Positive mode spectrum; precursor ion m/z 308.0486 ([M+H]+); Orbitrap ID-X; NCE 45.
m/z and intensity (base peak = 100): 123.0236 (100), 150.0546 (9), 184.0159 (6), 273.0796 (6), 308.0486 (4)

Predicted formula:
C15H11ClFNO3
What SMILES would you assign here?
Fc1ccccc1C(=O)Nc1cc2c(cc1Cl)OCCO2
